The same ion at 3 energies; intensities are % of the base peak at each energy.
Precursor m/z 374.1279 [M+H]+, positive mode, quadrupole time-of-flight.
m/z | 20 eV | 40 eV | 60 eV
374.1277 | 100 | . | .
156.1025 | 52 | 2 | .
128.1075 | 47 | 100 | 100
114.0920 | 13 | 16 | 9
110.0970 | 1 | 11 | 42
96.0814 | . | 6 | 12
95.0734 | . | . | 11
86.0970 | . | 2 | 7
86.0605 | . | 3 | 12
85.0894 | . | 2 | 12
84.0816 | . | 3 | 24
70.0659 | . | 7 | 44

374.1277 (C19H21ClN3O3+) is most intense at low collision energy but is overtaken by 128.1075 (C7H14NO+) at high collision energy.
Question: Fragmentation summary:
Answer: 156.1025 C8H14NO2+; 128.1075 C7H14NO+; 114.0920 C6H12NO+; 110.0970 C7H12N+; 96.0814 C6H10N+; 95.0734 C6H9N+; 86.0605 C4H8NO+; 85.0894 C5H11N+
Question: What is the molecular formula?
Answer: C19H20ClN3O3
Question: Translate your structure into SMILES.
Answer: Cc1cc(Cl)c2c(c1)c(=O)c(C#N)cn2CC(=O)N1CC(C)OC(C)C1
